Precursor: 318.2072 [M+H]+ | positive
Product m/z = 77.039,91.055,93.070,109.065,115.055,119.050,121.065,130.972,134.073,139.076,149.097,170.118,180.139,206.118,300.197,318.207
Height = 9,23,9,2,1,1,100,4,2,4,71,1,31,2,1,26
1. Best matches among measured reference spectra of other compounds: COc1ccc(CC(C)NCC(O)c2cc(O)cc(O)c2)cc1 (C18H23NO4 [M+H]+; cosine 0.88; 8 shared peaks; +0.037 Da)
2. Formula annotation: C19H27NO3
3. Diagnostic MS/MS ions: 121.065 = methoxybenzyl; 91.055 = benzyl/tropylium; 77.039 = phenyl
4. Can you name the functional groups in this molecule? amide; methoxy; benzene ring
5. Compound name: N-[1-(4-methoxyphenyl)propan-2-yl]-N-methyl-6-oxaspiro[2.5]octane-1-carboxamide
6. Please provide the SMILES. COc1ccc(CC(C)N(C)C(=O)C2CC23CCOCC3)cc1
7. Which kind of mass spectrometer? Bruker timsTOF Pro 2
8. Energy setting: 20/40/60 eV combined
9. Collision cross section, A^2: 172.3
